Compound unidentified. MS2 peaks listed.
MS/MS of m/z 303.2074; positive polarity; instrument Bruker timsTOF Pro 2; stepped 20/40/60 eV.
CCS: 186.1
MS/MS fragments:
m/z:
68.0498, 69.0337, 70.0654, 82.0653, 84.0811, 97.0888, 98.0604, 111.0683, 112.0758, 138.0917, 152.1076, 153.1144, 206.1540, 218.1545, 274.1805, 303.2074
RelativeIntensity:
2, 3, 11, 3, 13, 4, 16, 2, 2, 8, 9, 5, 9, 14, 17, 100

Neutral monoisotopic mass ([M+H]+): 303.2074 - 1.0073 = 302.2001 Da
Mass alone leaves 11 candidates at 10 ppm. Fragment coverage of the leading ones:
C15H27FN2O3 -1.5 ppm, 80%
C18H26N2O2 +2.3 ppm, 100%
C13H27ClN6 +5.1 ppm, 67%
C11H23FN8O +7.4 ppm, 100%
C15H30N2O2S -8.9 ppm, 66%
Tie-break: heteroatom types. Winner C18H26N2O2 (+2.3 ppm, RDBE 7); runner-up C11H23FN8O needs more element kinds.
Major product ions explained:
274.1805 C17H24NO2+, loss of CH3N
218.1545 C14H20NO+, loss of C4H7NO
206.1540 C13H20NO+, loss of C5H7NO
152.1076 C9H14NO+, loss of C9H13NO
98.0604 C5H8NO+, loss of C13H19NO
84.0811 C5H10N+, loss of C13H17NO2; tetrahydropyridinium (piperidine type)
70.0654 C4H8N+, loss of C14H19NO2; pyrrolinium (proline/pyrrolidine immonium)
Fragments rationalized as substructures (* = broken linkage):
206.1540 *N1CCC(Oc2ccc(C)c(C)c2)CC1
98.0604 *C(=O)C1CCNC1
84.0811 *C1CCN(*)CC1
70.0654 *C1CCNC1
Hit: 4-(3,4-dimethylphenoxy)-1-(pyrrolidine-3-carbonyl)piperidine, C18H26N2O2, Cc1ccc(OC2CCN(C(=O)C3CCNC3)CC2)cc1C
